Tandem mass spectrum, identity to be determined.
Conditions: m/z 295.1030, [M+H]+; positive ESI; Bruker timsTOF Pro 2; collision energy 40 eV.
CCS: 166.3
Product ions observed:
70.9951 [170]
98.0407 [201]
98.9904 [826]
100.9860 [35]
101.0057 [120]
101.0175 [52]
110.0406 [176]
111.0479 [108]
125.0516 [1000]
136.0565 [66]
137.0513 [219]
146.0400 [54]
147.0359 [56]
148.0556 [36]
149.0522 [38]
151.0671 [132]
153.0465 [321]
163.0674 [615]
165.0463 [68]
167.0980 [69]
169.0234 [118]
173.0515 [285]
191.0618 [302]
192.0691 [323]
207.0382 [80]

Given [M+H]+, one obtains M = 295.1030 - 1.0073 = 294.0957 Da.
Neutral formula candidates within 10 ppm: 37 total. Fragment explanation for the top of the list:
C13H15FN4OS +2.3 ppm, 100%
C8H18N6O2S2 +8.4 ppm, 94%
C13H12F2N4O2 +9.8 ppm, 82%
The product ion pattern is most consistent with C13H15FN4OS (mass error +2.3 ppm, RDBE 8).
Product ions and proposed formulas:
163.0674 C9H8FN2+, loss of C4H8N2OS
153.0465 C7H6FN2O+, loss of C6H10N2S
151.0671 C8H8FN2+, loss of C5H8N2OS
137.0513 C7H6FN2+, loss of C6H10N2OS
125.0516 C6H6FN2+, loss of C7H10N2OS
111.0479 C6H6FN+, loss of C7H10N3OS
110.0406 C6H5FN+, loss of C7H11N3OS
The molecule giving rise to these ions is Cc1nnsc1C(=O)Nc1ccc(F)cc1NC(C)C (C13H15FN4OS).
